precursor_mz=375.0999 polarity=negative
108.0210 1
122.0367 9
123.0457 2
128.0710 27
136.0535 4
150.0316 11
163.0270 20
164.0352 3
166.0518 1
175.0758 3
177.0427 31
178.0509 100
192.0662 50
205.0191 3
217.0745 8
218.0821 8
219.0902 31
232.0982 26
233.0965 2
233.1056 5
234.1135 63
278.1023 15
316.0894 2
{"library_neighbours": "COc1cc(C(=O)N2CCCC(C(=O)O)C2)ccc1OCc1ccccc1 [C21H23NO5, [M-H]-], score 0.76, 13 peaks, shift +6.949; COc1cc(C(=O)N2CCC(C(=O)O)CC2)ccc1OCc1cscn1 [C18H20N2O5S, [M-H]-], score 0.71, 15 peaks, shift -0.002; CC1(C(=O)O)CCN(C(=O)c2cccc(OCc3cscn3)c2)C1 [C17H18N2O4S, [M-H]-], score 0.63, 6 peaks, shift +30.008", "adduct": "[M-H]-", "neutral_mass": "376.1093", "formula": "C18H20N2O5S", "name": "1-{3-methoxy-4-[(1,3-thiazol-4-yl)methoxy]benzoyl}piperidine-3-carboxylic acid", "smiles": "COc1cc(C(=O)N2CCCC(C(=O)O)C2)ccc1OCc1cscn1", "instrument": "Bruker timsTOF Pro 2", "collision_energy": "40 eV", "ccs": "192.9"}
